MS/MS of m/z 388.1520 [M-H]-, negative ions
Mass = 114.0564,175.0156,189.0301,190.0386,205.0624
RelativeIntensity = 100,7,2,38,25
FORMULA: C19H23N3O6
SMILES: COc1cc2ncn(CCCC(=O)N3CCCC3C(=O)O)c(=O)c2cc1OC
NAME: (2R)-1-[4-(6,7-dimethoxy-4-oxo-3,4-dihydroquinazolin-3-yl)butanoyl]pyrrolidine-2-carboxylic acid
INSTRUMENT: Bruker timsTOF Pro 2
COLLISION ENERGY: 40 eV
CCS: 199.9
